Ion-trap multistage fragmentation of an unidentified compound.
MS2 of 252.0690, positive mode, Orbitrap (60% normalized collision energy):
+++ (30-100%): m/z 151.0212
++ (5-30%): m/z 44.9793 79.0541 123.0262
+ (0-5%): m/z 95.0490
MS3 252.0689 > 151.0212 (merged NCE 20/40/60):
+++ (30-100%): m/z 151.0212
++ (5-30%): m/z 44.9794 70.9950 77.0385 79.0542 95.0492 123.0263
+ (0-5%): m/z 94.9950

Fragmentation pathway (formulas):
C12H14NO3S+ -(C4H7NO2)-> C8H7OS+
- Give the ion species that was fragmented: [M+H]+
- Neutral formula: C12H13NO3S
- Which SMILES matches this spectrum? O=C(NC1(C(=O)O)CC1)c1cc2c(s1)CCC2
